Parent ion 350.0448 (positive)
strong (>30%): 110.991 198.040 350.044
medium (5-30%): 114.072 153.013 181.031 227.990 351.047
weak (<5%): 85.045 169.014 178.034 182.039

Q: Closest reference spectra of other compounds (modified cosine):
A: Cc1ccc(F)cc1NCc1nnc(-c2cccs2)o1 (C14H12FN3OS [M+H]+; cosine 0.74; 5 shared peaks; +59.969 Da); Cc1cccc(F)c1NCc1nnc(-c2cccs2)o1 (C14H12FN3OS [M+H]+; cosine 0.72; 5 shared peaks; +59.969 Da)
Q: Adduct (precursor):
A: [M+H]+
Q: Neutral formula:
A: C12H13F2N3O3S2
Q: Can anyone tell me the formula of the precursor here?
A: C12H14F2N3O3S2+
Q: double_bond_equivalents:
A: 7
Q: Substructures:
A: sulfonamide; thiophene
Q: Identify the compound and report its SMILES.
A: S(=O)(=O)(CCC1CC1(F)F)NCc1noc(-c2cccs2)n1
Q: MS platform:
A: Bruker timsTOF Pro 2
Q: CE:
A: 20 eV
Q: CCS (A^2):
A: 171.6
